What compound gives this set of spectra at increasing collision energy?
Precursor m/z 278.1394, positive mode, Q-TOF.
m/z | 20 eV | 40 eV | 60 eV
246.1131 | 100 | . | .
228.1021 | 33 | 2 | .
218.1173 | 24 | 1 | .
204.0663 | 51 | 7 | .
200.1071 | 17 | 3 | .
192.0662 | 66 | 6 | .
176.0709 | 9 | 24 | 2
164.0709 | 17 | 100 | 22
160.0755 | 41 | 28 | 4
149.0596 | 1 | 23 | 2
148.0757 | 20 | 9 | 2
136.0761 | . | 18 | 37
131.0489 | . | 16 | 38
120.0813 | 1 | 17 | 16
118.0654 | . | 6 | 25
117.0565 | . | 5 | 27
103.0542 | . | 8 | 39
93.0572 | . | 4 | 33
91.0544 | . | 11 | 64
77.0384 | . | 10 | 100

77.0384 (C6H5+) becomes the base peak at high energy, while 246.1131 (C14H16NO3+) holds that role at low energy.
1. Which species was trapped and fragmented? [M+H]+
2. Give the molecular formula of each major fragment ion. 246.1131 C14H16NO3+; 228.1021 C14H14NO2+; 218.1173 C13H16NO2+; 204.0663 C11H10NO3+; 200.1071 C13H14NO+; 192.0662 C10H10NO3+; 176.0709 C10H10NO2+; 164.0709 C9H10NO2+
3. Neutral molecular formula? C15H19NO4
4. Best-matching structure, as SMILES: COC(C(=O)Nc1cc(C(=O)O)c(C)cc1C)C1CC1
5. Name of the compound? 5-(2-cyclopropyl-2-methoxyacetamido)-2,4-dimethylbenzoic acid
